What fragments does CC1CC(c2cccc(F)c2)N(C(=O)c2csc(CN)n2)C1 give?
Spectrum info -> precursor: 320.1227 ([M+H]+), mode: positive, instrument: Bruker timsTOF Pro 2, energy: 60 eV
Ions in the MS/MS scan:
```
83.030 [0.053]
83.991 [0.126]
96.999 [0.237]
98.006 [0.106] [C4H4NS+]
103.055 [0.065]
109.046 [1.000] [C7H6F+]
111.986 [0.793] [C4H2NOS+]
115.055 [0.247] [C9H7+]
121.045 [0.045] [C8H6F+]
123.061 [0.122] [C8H8F+]
124.994 [0.218] [C5H3NOS+]
127.055 [0.069]
128.062 [0.072]
133.046 [0.263] [C9H6F+]
134.053 [0.155] [C9H7F+]
135.061 [0.253] [C9H8F+]
141.012 [0.093] [C5H5N2OS+]
146.053 [0.205] [C10H7F+]
147.061 [0.228] [C10H8F+]
149.077 [0.136] [C10H10F+]
```
CCS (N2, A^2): 171.8
